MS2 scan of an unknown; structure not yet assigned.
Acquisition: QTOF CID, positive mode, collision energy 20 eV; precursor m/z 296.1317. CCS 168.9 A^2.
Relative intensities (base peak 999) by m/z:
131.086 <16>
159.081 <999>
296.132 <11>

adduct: [M+H]+
formula: C15H21NO3S
smiles: CCS(=O)(=O)CCNC(=O)c1ccc(C)c2c1CCC2
name: N-[2-(ethanesulfonyl)ethyl]-7-methyl-2,3-dihydro-1H-indene-4-carboxamide
